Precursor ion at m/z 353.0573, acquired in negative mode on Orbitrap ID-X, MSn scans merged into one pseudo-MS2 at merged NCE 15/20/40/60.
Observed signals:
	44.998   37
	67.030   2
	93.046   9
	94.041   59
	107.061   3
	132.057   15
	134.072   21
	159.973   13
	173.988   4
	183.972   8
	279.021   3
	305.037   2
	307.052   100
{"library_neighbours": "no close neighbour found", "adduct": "[M+HCOO]-", "neutral_mass": "308.0596", "candidate_formulas": "C14H14Cl2N4 (-1.5 ppm), C10H14F5O3P (-3.2 ppm), C12H12N4O4S (+3.8 ppm), C19H13ClO2 (-4.3 ppm), C15H9ClN6 (+4.5 ppm); 41 CHNOPSFCl formulas within 5 ppm", "formula": "C14H14Cl2N4", "fragments": "307.052 C14H13Cl2N4-, 159.973 C6H4Cl2N-, 134.072 C7H8N3-, 132.057 C7H6N3-, 94.041 C4H4N3-", "neutral_losses": "CH2O2 (formic acid from the adduct) to 307.052", "smiles": "Clc1ccc(N2CCC(Nc3cnccn3)C2)cc1Cl"}
